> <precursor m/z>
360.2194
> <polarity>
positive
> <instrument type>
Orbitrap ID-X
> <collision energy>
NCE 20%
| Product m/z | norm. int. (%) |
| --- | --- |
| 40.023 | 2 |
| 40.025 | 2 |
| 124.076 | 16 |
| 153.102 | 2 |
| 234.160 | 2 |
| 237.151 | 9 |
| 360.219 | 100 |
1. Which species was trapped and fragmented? [M+H]+
2. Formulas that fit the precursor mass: C19H26FN5O (0.0 ppm), C19H34FNS2 (+1.3 ppm), C21H30ClN3 (-2.0 ppm), C16H32F3NO2S (+4.3 ppm); 15 CHNOPSFCl formulas within 5 ppm
3. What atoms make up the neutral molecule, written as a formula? C19H26FN5O
4. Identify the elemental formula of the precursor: C19H27FN5O+
5. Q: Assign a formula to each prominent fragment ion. 237.151 C12H18FN4+, 124.076 C7H10NO+
6. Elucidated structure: CCc1ncnc(N2CC3CN(Cc4ncoc4C(C)C)CC3C2)c1F
